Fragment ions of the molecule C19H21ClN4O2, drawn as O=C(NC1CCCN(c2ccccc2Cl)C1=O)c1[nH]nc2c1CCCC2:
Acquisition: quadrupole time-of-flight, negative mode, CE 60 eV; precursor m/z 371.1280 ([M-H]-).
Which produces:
mass=82.0287, height=7 | mass=90.0353, height=33 | mass=119.0628, height=25 | mass=120.0592, height=7 | mass=121.0769, height=38 | mass=126.0132, height=56 | mass=146.0729, height=100 | mass=203.0687, height=16
